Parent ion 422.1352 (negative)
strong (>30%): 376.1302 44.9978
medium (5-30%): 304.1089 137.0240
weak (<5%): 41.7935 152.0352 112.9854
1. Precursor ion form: [M+HCOO]-
2. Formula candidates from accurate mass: C19H21F2N3OS (-0.9 ppm), C21H19N3O4 (-1.5 ppm), C14H19N9O2S (-3.3 ppm), C18H20FN3O5 (-4.5 ppm), C14H16F5N7 (-4.6 ppm); 53 CHNOPSFCl formulas within 5 ppm
3. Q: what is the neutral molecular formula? C21H19N3O4
4. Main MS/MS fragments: 376.1302 C21H18N3O4-, 304.1089 C18H14N3O2-, 137.0240 C7H5O3-, 44.9978 CHO2-
5. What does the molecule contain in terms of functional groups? amide, benzene ring, pyridine
6. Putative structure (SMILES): c12cc(OC(C)C(=O)NCc3cccnc3-c3ccncc3)ccc1OCO2
7. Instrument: Orbitrap ID-X
8. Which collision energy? 15% (normalized)
